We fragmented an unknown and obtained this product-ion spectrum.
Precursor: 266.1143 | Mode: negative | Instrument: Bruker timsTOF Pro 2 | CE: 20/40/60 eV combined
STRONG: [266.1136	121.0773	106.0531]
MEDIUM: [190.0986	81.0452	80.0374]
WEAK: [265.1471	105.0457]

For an [M-H]- ion, the uncharged species has mass 266.1143 + 1.0073 = 267.1216 Da.
16 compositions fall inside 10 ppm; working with C12H17N3O4 (-1.2 ppm; RDBE 6).
How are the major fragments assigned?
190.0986 C10H12N3O-, loss of C2H4O3
121.0773 C7H9N2-, loss of C5H7NO4
105.0457 C6H5N2-, loss of C6H11NO4
81.0452 C4H5N2-, loss of C8H11NO4
Taken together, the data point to COCCN1C(=O)CC(C(=O)O)C1c1nccn1C (C12H17N3O4).
